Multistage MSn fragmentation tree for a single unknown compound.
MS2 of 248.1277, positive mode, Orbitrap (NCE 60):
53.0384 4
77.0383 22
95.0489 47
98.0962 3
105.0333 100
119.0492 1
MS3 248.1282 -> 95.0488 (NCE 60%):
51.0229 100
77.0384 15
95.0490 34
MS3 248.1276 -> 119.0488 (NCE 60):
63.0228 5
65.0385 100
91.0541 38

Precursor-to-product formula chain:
C14H18NO3+ -(C8H11NO2)-> C6H7O+
C14H18NO3+ -(C6H11NO2)-> C8H7O+
Adduct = [M+H]+
Formula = C14H17NO3
Smiles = CC1(C(=O)O)CCCN(C(=O)c2ccccc2)C1
